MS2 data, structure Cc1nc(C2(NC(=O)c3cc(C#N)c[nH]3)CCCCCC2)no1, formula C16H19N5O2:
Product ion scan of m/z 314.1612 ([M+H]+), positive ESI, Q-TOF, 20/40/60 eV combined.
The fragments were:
77.0386 55
93.0704 125 C7H9+
95.0859 302 C7H11+
109.0758 54 C6H9N2+
112.1127 170 C7H14N+
120.0809 125 C8H10N+
137.1076 999 C8H13N2+
179.1185 625 C10H15N2O+
CCS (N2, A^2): 179.0
